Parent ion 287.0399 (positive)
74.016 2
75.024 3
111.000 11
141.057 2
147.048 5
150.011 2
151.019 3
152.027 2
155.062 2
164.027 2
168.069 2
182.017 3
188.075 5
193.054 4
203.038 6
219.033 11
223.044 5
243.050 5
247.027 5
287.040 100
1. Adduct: [M+H]+
2. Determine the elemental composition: C12H9ClF2N2O2
3. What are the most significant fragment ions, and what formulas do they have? 247.027 C12H8ClN2O2+, 243.050 C11H10ClF2N2+, 193.054 C10H10ClN2+, 188.075 C11H9FN2+
4. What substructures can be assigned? carboxylic acid; benzene ring; pyrazole; aryl chloride
5. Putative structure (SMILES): Cc1nn(-c2cccc(Cl)c2)c(C(F)F)c1C(=O)O
6. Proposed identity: 1-(3-chlorophenyl)-5-(difluoromethyl)-3-methyl-1H-pyrazole-4-carboxylic acid
7. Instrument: Bruker timsTOF Pro 2
8. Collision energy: stepped 20/40/60 eV
9. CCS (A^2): 159.3
